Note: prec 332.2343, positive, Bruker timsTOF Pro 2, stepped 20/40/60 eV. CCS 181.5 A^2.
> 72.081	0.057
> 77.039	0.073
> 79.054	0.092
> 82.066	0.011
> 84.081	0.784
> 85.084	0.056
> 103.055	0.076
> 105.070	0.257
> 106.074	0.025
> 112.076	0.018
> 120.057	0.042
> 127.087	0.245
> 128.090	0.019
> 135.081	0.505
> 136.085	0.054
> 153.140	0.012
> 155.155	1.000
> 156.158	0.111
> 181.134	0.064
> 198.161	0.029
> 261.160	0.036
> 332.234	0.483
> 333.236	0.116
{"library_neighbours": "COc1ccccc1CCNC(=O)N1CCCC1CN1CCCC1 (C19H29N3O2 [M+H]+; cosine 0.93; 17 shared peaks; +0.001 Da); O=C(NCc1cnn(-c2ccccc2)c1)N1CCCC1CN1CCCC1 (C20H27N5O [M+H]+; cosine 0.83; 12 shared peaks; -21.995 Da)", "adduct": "[M+H]+", "neutral_mass": "331.2260", "formula": "C19H29N3O2", "rdbe": "7", "smiles": "COc1ccccc1C(C)NC(=O)N1CCCC1CN1CCCC1"}
